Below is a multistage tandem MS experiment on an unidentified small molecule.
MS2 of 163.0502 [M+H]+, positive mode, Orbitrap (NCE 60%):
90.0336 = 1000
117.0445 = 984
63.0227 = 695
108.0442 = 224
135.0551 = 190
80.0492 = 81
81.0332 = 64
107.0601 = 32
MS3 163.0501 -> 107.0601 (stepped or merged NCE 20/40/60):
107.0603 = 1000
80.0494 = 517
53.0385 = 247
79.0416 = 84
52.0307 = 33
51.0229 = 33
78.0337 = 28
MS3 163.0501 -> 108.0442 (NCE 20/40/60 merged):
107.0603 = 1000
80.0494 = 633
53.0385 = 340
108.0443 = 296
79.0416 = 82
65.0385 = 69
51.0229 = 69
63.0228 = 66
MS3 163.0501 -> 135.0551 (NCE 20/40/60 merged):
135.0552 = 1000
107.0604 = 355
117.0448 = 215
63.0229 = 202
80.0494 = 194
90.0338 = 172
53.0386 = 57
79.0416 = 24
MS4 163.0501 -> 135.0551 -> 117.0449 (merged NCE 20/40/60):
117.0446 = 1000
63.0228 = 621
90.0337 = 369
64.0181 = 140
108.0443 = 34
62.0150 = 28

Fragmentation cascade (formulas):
C8H7N2O2+ -(C2O2)-> C6H7N2+
C8H7N2O2+ -(C2HNO)-> C6H6NO+
C8H7N2O2+ -(CO)-> C7H7N2O+ -(H2O)-> C7H5N2+
FORMULA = C8H6N2O2
SMILES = O=C(O)c1cc2cccn2cn1
